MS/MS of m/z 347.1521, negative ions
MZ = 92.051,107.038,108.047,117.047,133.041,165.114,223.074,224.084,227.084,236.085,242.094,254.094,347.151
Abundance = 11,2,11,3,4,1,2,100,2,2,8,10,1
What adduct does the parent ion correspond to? [M-H]-. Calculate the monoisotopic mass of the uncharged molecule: 348.1586. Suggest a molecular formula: C20H20N4O2. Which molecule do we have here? 6-methyl-4-oxo-N-(2-{[2-(pyridin-2-yl)ethyl]amino}phenyl)-1,4-dihydropyridine-3-carboxamide. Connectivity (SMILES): Cc1cc(=O)c(C(=O)Nc2ccccc2NCCc2ccccn2)c[nH]1. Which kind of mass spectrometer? Bruker timsTOF Pro 2. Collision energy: 40 eV. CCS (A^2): 182.2.
